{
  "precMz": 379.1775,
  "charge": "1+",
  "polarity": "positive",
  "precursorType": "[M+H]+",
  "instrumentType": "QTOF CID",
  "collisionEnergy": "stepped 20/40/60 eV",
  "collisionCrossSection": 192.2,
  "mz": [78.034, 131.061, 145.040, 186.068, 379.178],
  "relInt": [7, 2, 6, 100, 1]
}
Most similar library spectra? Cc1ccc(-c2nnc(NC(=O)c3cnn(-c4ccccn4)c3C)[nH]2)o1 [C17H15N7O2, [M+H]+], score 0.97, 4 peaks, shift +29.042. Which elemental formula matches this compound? C21H22N4O3. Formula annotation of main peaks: 186.068 C10H8N3O+; 78.034 C5H4N+. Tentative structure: CCOC(=O)C(Cc1ccccc1)NC(=O)c1cnn(-c2ccccn2)c1C.
